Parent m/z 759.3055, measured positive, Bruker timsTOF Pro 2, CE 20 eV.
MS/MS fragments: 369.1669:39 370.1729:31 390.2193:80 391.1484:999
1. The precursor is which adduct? [2M+Na]+
2. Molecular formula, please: C16H19F3N6O
3. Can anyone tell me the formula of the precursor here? C32H38F6N12NaO2+
